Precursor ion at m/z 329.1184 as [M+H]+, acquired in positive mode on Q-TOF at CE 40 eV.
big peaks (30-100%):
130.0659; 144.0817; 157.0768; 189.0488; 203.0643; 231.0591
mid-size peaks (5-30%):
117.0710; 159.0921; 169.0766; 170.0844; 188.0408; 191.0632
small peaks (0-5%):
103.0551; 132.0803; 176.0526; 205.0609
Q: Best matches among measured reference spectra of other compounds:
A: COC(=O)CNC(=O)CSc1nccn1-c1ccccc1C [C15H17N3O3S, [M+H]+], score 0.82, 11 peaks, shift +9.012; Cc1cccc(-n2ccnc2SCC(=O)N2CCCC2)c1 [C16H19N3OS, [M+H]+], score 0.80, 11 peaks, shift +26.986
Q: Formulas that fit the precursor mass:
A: C15H22ClN2O2P (+1.2 ppm), C9H15F3N6O4 (+1.3 ppm), C15H16N6OS (+1.5 ppm), C22H16O3 (+3.6 ppm), C8H18F5N4O2P (+7.2 ppm); 65 CHNOPSFCl formulas within 10 ppm
Q: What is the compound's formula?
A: C15H16N6OS
Q: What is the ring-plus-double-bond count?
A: 11
Q: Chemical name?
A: 2-{[1-(2-methylphenyl)-1H-imidazol-2-yl]sulfanyl}-N-[(1H-1,2,3-triazol-4-yl)methyl]acetamide
Q: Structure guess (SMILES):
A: Cc1ccccc1-n1ccnc1SCC(=O)NCc1c[nH]nn1
